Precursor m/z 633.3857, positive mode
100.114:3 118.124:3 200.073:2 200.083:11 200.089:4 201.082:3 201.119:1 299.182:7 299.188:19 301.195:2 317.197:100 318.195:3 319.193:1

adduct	[2M+H]+
neutral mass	316.1899
formula	C17H24N4O2
fragments	317.197 C17H25N4O2+, 299.188 C17H23N4O+, 200.083 C11H10N3O+
smiles	CCN(CC(C)(C)O)C(=O)NCc1cccc(-n2ccnc2)c1
name	3-ethyl-3-(2-hydroxy-2-methylpropyl)-1-{[3-(1H-imidazol-1-yl)phenyl]methyl}urea
instrument	Bruker timsTOF Pro 2
collision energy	40 eV
ccs	236.0
